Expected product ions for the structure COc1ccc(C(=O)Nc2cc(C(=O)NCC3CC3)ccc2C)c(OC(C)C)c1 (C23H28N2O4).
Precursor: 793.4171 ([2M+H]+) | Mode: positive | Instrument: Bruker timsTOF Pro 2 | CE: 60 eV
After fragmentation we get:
strong (>30%): 205.1344 [C12H17N2O+] 284.0920 [C16H14NO4+] 355.1659 [C20H23N2O4+]
medium (5-30%): 134.0610 [C8H8NO+] 151.0400 [C8H7O3+] 193.0877 [C11H13O3+] 301.1183 [C16H17N2O4+] 326.1390 [C19H20NO4+]
weak (<5%): 207.1369
